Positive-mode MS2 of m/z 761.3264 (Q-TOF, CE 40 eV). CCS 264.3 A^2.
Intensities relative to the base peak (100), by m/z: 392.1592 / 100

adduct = [2M+Na]+
formula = C20H23N3O4
precursor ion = C40H46N6NaO8+
